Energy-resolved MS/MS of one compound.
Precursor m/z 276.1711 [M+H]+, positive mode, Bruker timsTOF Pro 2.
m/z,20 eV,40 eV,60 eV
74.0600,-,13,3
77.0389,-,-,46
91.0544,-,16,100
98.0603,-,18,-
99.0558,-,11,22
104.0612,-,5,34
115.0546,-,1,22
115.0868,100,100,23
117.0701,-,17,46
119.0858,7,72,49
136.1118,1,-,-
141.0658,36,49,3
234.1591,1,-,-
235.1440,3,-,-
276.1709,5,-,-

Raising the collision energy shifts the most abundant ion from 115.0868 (C5H11N2O+) to 91.0544 (C7H7+).
Q: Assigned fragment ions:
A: 141.0658 C6H9N2O2+, 119.0858 C9H11+, 117.0701 C9H9+, 115.0868 C5H11N2O+, 115.0546 C9H7+, 104.0612 C8H8+, 99.0558 C4H7N2O+, 98.0603 C5H8NO+
Q: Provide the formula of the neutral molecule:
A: C15H21N3O2
Q: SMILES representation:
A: CC(=O)NC1CN(C(=O)NCCc2ccc(C)cc2)C1
Q: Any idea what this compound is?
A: 3-acetamido-N-[2-(4-methylphenyl)ethyl]azetidine-1-carboxamide
